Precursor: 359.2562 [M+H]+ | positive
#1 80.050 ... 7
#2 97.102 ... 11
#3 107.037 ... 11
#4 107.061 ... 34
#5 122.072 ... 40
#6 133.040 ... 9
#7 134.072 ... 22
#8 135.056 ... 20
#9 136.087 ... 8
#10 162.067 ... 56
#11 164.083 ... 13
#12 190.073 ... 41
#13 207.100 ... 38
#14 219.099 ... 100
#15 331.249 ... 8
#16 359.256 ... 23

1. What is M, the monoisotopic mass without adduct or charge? 358.2481
2. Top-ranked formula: C19H30N6O
3. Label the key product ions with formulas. 219.099 C9H11N6O+, 207.100 C8H11N6O+, 190.073 C8H8N5O+, 164.083 C8H10N3O+, 162.067 C8H8N3O+, 107.037 C4H3N4+, 97.102 C7H13+, 80.050 C5H6N+
4. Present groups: amide, pyrrolidine, pyrazole
5. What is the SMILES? Cc1c(C(=O)N2CCC(CC(C)(C)C)C2(C)C)nnn1-c1cnn(C)c1
6. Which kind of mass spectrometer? Bruker timsTOF Pro 2
7. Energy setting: stepped 20/40/60 eV
8. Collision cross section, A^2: 197.2
